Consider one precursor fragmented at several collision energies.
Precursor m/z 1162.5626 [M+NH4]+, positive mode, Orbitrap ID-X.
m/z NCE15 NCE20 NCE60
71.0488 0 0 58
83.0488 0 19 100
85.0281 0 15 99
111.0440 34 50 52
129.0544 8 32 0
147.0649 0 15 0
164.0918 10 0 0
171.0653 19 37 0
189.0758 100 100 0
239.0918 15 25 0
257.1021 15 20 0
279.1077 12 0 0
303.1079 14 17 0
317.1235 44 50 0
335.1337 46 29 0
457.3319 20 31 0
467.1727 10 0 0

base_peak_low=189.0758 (C8H13O5+); base_peak_high=83.0488 (C5H7O+)
fragments: 335.1337 C14H23O9+, 317.1235 C14H21O8+, 303.1079 C13H19O8+, 279.1077 C11H19O8+, 189.0758 C8H13O5+, 147.0649 C6H11O4+, 129.0544 C6H9O3+, 111.0440 C6H7O2+
formula: C55H84O25
class: Prenol lipids / Terpene glycosides
smiles: O=C(C)OC1C(C)OC(OC(=O)C23CCC(C)(C)CC2C2=CCC4C5(C)CC(O)C(OC6OC(C(=O)O)C(O)C(O)C6O)C(C)(C(=O)O)C5CCC4(C)C2(C)CC3)C(OC2OC(C)C(O)C(O)C2O)C1OC1OCC(O)(CO)C1O
